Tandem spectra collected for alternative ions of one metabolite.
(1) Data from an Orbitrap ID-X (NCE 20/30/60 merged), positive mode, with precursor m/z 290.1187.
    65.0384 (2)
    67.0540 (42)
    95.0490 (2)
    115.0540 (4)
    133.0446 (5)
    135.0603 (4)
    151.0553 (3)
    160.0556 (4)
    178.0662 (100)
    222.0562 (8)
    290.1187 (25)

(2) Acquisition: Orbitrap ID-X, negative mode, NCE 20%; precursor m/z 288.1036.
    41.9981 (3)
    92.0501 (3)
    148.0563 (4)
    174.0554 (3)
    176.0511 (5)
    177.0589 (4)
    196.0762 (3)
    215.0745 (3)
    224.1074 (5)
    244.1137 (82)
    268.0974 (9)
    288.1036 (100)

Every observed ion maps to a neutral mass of 289.1114 from 290.1187 as [M+H]+, 289.1109 from 288.1036 as [M-H]-.
1. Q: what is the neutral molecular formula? C16H16FNO3
2. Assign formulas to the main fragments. from the [M-H]- precursor, 268.0974 C16H14NO3-; 244.1137 C15H15FNO-; 224.1074 C15H14NO-; 196.0762 C13H10NO-; 148.0563 C9H7FN-
3. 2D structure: O=C(O)c1ccc(F)c2c1CN(C(=O)C1CC=CC1)CC2
